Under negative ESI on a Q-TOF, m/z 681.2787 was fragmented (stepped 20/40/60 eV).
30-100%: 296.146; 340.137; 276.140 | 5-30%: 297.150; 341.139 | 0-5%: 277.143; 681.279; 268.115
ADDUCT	[2M-H]-
FORMULA	C20H20FNO3
FRAGMENTS	276.140 C19H18NO-
RDBE	11
SMILES	O=C(O)Cc1cccc(C(=O)NCC2(c3ccc(F)cc3)CCC2)c1
NAME	2-[3-({[1-(4-fluorophenyl)cyclobutyl]methyl}carbamoyl)phenyl]acetic acid
